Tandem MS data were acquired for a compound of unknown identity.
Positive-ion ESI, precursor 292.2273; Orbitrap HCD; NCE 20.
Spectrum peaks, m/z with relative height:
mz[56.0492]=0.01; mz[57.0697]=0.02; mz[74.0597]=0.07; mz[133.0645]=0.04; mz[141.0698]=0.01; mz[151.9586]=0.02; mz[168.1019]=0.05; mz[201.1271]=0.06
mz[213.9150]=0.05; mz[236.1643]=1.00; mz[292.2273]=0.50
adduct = [M+H]+
precursor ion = C18H30NO2+
fragments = 236.1643 C14H22NO2+, 201.1271 C14H17O+, 168.1019 C9H14NO2+, 133.0645 C9H9O+, 74.0597 C3H8NO+
neutral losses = C4H8 (butene) to 236.1643
formula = C18H29NO2
rdbe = 5
class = Benzenoids / Phenol ethers
groups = alcohol, secondary amine, benzene ring
smiles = C(C)(C)(C)NCC(O)COc1ccccc1C1CCCC1
name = penbutolol
